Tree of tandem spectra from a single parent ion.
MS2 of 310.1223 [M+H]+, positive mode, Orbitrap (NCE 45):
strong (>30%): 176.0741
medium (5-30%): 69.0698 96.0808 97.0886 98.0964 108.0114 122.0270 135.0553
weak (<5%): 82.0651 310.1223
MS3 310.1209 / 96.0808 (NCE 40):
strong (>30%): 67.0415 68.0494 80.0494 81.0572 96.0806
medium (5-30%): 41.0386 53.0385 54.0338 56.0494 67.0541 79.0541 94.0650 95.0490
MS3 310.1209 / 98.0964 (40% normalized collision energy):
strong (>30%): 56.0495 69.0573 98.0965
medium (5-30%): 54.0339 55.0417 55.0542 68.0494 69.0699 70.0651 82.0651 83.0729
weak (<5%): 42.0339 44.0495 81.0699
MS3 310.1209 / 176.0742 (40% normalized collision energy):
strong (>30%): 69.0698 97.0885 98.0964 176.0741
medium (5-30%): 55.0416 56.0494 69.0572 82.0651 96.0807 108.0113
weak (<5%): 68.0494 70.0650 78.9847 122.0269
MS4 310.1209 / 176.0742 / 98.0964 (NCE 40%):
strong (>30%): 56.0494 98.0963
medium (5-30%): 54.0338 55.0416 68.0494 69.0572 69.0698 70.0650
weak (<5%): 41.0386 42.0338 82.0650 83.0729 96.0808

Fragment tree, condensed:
C14H20N3O3S+, minus C8H10N2O3S gives C6H10N+
C14H20N3O3S+, minus C8H8N2O3S gives C6H12N+
C14H20N3O3S+, minus C7H6N2O gives C7H14NO2S+, minus CH2O2S gives C6H12N+
1. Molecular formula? C14H19N3O3S
2. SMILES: CS(=O)(=O)N1CCC(CNc2nc3ccccc3o2)CC1
